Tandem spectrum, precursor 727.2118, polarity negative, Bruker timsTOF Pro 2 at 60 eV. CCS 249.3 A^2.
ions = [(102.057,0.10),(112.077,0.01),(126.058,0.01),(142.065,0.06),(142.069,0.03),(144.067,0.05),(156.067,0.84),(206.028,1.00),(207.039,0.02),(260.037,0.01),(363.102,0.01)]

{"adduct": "[2M-H]-", "neutral_mass": "364.1093", "formula": "C17H20N2O5S", "precursor_ion": "C34H39N4O10S2-", "fragments": "206.028 C10H8NO2S-; 156.067 C7H10NO3-; 144.067 C6H10NO3-; 102.057 C4H8NO2-", "name": "2-methyl-2-[3-(naphthalene-2-sulfonamido)propanamido]propanoic acid", "smiles": "CC(C)(NC(=O)CCNS(=O)(=O)c1ccc2ccccc2c1)C(=O)O"}
